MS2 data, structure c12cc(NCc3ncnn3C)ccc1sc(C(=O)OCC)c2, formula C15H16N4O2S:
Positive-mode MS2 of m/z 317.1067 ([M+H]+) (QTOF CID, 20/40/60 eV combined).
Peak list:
84.0557:1.00 "C3H6N3+"; 234.0592:0.59 "C12H12NO2S+"; 206.0276:0.56 "C10H8NO2S+"; 134.0189:0.18 "C8H6S+"; 317.1073:0.12 "C15H17N4O2S+";
193.0196:0.11; 221.0512:0.08; 178.0088:0.05; 160.0220:0.05 "C9H6NS+"; 91.0543:0.05;
118.0653:0.04; 236.0565:0.04; 208.0251:0.04; 161.0063:0.03 "C9H5OS+"; 149.0290:0.03 "C8H7NS+";
133.0107:0.03 "C8H5S+"; 271.0651:0.03 "C13H11N4OS+"; 162.0375:0.03 "C9H8NS+"; 176.0167:0.03 "C9H6NOS+"; 148.0219:0.03 "C8H6NS+"
CCS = 182.6
